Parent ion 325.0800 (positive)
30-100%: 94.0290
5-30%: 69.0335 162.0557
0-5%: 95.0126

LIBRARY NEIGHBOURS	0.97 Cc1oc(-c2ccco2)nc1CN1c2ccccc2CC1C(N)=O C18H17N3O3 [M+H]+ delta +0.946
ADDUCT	[M+H]+
FORMULA	C15H11F3N2O3
PRECURSOR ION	C15H12F3N2O3+
RDBE	10
GROUPS	pyridine; furan; trifluoromethyl
SMILES	Cc1oc(-c2ccco2)nc1Cn1cccc(C(F)(F)F)c1=O
INSTRUMENT	Bruker timsTOF Pro 2
COLLISION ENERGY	60 eV
CCS	166.1
